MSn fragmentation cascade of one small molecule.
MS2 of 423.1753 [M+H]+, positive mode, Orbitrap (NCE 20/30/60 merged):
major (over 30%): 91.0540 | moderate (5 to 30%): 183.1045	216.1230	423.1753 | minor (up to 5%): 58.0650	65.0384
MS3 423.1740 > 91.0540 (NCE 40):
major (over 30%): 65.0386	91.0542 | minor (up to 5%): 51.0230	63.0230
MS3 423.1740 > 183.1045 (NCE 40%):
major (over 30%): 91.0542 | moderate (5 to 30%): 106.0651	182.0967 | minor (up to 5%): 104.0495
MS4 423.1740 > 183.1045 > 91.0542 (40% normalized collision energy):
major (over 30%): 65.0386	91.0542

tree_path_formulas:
C24H27N2O3S+ -(C17H20N2O3S)-> C7H7+
{"formula": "C24H26N2O3S", "smiles": "CCCCN(Cc1ccccc1)C(=O)c1ccc(S(=O)(=O)Nc2ccccc2)cc1"}
